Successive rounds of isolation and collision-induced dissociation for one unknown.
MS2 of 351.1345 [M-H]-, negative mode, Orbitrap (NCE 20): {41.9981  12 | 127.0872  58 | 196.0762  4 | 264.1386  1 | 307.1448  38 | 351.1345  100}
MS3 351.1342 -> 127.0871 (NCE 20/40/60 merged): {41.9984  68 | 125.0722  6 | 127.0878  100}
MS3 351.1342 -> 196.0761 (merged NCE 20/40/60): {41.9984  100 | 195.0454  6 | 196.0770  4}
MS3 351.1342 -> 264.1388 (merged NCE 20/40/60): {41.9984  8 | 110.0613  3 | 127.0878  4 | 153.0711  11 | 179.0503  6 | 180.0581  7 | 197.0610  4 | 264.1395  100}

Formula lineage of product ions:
C20H19N2O4- -(C14H8O3)-> C6H11N2O-
C20H19N2O4- -(C7H9NO3)-> C13H10NO-
C20H19N2O4- -(C2HNO3)-> C18H18NO-
1. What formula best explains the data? C20H20N2O4
2. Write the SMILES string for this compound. C(N)(=O)C1CCN(C(=O)c2ccccc2-c2ccccc2C(=O)O)CC1
